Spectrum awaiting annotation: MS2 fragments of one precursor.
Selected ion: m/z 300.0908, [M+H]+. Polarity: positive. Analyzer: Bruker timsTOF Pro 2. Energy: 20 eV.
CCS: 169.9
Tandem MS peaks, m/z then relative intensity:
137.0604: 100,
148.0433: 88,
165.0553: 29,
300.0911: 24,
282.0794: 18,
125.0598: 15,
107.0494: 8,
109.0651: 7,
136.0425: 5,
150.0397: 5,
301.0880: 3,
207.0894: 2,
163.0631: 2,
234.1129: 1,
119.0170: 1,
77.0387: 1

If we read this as [M+H]+, the neutral should be 300.0908 - 1.0073 = 299.0835 Da.
Elemental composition C13H17NO5S (+2.6 ppm, RDBE 6), picked from 36 formulas within 10 ppm.
So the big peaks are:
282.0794 C13H16NO4S+, loss of water (H2O)
165.0553 C9H9O3+, loss of C4H9NO2S
148.0433 C5H10NO2S+, loss of C8H8O3
137.0604 C8H9O2+, loss of C5H9NO3S
136.0425 C4H10NO2S+, loss of C9H8O3
125.0598 C7H9O2+, loss of C6H9NO3S
109.0651 C7H9O+, loss of C6H9NO4S
107.0494 C7H7O+, loss of C6H11NO4S
Formula C13H17NO5S - structure COc1cccc(OCC(=O)NC2CCS(=O)(=O)C2)c1.
